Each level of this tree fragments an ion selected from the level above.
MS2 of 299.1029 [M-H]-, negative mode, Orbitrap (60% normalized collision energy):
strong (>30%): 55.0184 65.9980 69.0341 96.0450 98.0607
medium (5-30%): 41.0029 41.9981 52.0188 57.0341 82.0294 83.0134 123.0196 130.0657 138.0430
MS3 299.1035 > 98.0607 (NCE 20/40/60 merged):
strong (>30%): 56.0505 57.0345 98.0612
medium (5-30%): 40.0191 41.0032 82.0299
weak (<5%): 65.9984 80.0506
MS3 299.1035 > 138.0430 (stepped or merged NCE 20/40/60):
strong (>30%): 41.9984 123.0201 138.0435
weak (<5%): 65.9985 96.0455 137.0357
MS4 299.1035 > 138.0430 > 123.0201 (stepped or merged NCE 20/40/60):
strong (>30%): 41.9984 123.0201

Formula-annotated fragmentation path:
C16H15N2O4- -(C11H7NO3)-> C5H8NO-
C16H15N2O4- -(C10H9O2)-> C6H6N2O2- -(CH3)-> C5H3N2O2-
1. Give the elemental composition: C16H16N2O4
2. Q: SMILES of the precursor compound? Cc1noc(C)c1C(=O)NC1(C(=O)O)CCc2ccccc21
